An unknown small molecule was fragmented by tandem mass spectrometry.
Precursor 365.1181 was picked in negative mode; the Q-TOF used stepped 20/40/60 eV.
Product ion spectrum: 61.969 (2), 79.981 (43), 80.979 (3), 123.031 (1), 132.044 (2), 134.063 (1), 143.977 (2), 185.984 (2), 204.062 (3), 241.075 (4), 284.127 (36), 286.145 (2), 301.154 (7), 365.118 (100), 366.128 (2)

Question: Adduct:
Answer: [M-H]-
Question: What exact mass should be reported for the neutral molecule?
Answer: 366.1249
Question: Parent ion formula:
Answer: C17H21N2O5S-
Question: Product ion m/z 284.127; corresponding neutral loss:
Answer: H3NO2S
Question: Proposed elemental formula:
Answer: C17H22N2O5S
Question: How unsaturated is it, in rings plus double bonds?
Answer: 8
Question: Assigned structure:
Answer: CCCOc1ccc(CNC(=O)c2cc(S(N)(=O)=O)oc2C)c(C)c1
